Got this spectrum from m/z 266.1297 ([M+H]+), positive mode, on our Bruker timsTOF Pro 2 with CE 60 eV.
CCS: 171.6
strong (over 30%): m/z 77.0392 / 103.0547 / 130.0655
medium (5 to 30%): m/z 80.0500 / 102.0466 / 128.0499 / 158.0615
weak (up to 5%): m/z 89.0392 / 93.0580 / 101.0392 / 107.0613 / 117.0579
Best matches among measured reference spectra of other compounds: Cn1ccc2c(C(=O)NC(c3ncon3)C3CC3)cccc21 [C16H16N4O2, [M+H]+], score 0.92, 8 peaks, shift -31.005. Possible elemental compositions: C8H17ClFN7 (+2.4 ppm), C16H15N3O (+3.4 ppm), C15H20ClNO (-3.5 ppm), C8H16F5N3O (+4.0 ppm), C10H17F2N3O3 (-5.2 ppm); 13 CHNOPSFCl formulas within 10 ppm. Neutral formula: C16H15N3O. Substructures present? amide; benzene ring; pyridine; indole. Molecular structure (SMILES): Cn1ccc2cc(C(=O)NCc3ccncc3)ccc21.
